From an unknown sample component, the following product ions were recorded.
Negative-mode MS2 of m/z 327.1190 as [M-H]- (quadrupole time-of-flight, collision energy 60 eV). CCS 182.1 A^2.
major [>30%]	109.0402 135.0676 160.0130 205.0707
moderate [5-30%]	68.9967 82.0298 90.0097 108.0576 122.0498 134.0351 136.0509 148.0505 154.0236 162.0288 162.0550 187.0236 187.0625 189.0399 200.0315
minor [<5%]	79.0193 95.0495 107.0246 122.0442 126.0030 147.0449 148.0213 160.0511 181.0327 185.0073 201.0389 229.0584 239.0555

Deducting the [M-H]- adduct from the precursor gives 327.1190 + 1.0073 = 328.1263 Da.
Got 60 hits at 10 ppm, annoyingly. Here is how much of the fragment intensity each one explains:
C13H15F3N6O +1.0 ppm, 98%
C14H20N2O7 -2.4 ppm, 98%
C11H20N8S2 +3.2 ppm, 98%
C10H16N8O5 +5.8 ppm, 98%
C15H16N6O3 -6.4 ppm, 94%
Although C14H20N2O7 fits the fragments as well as C13H15F3N6O does, the formula is C13H15F3N6O (+1.0 ppm, RDBE 8).
Candidate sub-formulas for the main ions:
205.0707 C7H8F3N4-, loss of C6H6N2O
189.0399 C6H4F3N4-, loss of C7H10N2O
160.0130 C5HF3N3-, loss of C8H13N3O
135.0676 C6H7N4-, loss of C7H7F3N2O
109.0402 C5H5N2O-, loss of C8H9F3N4
Substructures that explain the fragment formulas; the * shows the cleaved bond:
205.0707 *Nc1nc(N(C)C)cc(C(F)(F)F)n1
160.0130 *Nc1nc(*)cc(C(F)(F)F)n1
135.0676 *Nc1nc(*)cc(N(C)C)n1
109.0402 *c1nc(C)cc(=O)[nH]1
Conclusion: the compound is n1c(C)cc(=O)[nH]c1CNc1nc(N(C)C)cc(C(F)(F)F)n1, formula C13H15F3N6O.
